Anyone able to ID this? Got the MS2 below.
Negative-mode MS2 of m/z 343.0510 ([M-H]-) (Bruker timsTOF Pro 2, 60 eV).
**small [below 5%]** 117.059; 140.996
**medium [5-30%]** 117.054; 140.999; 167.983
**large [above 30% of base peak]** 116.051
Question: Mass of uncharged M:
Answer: 344.0564
Question: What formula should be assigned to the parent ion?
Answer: C17H12ClN2O4-
Question: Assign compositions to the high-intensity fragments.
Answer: 117.059 C8H7N-, 116.051 C8H6N-
Question: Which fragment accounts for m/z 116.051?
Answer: C8H6N-
Question: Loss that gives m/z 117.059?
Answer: C9H5ClNO4
Question: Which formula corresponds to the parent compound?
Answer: C17H13ClN2O4
Question: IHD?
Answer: 12
Question: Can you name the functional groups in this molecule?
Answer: carboxylic acid, amide, nitrile, benzene ring, aryl chloride
Question: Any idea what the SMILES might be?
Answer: N#CCc1ccc(C(=O)Nc2ccc(OCC(=O)O)c(Cl)c2)cc1
